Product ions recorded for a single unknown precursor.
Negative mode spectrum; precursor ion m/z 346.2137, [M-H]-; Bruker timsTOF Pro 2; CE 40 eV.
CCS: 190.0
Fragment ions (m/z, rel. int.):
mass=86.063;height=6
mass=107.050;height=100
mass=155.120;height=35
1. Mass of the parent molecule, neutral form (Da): 347.2209
2. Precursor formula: C19H28N3O3-
3. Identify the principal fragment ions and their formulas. 155.120 C8H15N2O-, 107.050 C7H7O-
4. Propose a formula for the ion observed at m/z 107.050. C7H7O-
5. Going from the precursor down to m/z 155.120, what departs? C11H13NO2
6. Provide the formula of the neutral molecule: C19H29N3O3
7. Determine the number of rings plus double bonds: 7
8. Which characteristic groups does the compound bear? amide, urea, benzene ring, piperidine
9. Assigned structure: CCNC(=O)C1CCCN(C(=O)NC(C)COc2cccc(C)c2)C1
